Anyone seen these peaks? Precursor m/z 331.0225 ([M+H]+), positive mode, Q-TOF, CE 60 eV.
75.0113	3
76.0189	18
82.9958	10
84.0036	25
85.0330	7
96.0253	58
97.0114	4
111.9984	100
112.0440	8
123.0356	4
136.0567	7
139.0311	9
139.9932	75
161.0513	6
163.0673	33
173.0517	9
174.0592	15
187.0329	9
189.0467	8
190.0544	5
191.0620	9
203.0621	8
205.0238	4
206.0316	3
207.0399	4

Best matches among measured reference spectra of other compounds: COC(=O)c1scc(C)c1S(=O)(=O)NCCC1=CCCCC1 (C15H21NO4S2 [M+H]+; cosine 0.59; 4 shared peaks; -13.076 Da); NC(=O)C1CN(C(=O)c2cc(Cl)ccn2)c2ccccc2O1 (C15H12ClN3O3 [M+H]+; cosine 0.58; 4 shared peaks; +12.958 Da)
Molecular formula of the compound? C12H11FN2O4S2
Identify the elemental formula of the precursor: C12H12FN2O4S2+
Propose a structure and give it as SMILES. COC(=O)c1scc(C)c1S(=O)(=O)Nc1ncccc1F
